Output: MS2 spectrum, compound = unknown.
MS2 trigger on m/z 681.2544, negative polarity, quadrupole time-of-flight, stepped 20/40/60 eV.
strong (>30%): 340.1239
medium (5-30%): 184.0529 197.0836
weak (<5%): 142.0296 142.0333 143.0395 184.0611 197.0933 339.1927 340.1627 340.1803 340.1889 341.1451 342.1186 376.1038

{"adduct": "[2M-H]-", "neutral_mass": "341.1310", "precursor_ion": "C34H37N10O2S2-", "formula": "C17H19N5OS", "rdbe": "11", "smiles": "c1ccc(-c2ncc[nH]2)c(CNc2nc(C3CCOCC3)ns2)c1"}
